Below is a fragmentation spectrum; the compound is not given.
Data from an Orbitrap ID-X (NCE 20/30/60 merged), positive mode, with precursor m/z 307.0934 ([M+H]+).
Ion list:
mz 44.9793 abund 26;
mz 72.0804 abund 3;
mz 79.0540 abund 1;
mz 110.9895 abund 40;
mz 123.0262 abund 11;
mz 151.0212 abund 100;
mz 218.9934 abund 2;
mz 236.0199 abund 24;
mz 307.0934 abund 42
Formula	C15H18N2OS2
Smiles	CSc1ccccc1C(=O)Nc1nc(C(C)(C)C)cs1
